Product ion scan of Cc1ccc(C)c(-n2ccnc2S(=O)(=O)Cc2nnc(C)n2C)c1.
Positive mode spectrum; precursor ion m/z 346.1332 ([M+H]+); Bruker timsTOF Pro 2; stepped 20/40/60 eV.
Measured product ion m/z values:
282.172/100%, 110.072/59% C5H8N3+, 173.108/34% C11H13N2+, 346.133/31% C16H20N5O2S+, 221.075/17% C11H13N2OS+, 144.081/17%, 131.073/8%, 171.092/6% C11H11N2+, 197.108/6%, 117.070/5%, 130.066/5%, 126.067/5%, 203.065/5% C11H11N2S+, 254.166/4%, 170.085/4% C11H10N2+, 132.081/4%
